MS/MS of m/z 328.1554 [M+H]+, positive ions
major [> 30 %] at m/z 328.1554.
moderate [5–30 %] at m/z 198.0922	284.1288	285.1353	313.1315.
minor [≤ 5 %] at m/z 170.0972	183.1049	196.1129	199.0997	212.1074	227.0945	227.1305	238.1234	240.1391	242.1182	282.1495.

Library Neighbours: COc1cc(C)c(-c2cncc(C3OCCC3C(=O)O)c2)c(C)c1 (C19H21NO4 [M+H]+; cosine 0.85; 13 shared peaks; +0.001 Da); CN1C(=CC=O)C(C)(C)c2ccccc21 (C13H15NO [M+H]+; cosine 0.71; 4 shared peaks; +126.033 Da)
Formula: C19H21NO4
Fragments: 313.1315 C18H19NO4+, 285.1353 C17H19NO3+, 284.1288 C17H18NO3+, 199.0997 C13H13NO+, 198.0922 C13H12NO+
Neutral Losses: CH3 (a methyl radical) to 313.1315
Rdbe: 10
Smiles: COc1cc(C)c(-c2cncc(C3OCCC3C(=O)O)c2)cc1C
Name: rac-(2R,3R)-2-[5-(4-methoxy-2,5-dimethylphenyl)pyridin-3-yl]oxolane-3-carboxylic acid
Instrument: Bruker timsTOF Pro 2
Collision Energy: stepped 20/40/60 eV
Ccs: 184.4
